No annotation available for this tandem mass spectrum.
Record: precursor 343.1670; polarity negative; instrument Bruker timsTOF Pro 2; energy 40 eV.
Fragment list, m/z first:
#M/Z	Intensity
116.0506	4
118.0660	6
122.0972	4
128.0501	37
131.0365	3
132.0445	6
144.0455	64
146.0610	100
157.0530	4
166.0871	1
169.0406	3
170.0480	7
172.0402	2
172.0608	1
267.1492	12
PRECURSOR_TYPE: [M-H]-. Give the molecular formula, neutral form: C19H24N2O4. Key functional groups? ester, amide, lactam, methoxy, benzene ring. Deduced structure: COC(=O)C1(NC(=O)CC2C(=O)Nc3ccccc32)CCCCCC1. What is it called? methyl 1-[2-(2-oxo-2,3-dihydro-1H-indol-3-yl)acetamido]cycloheptane-1-carboxylate.
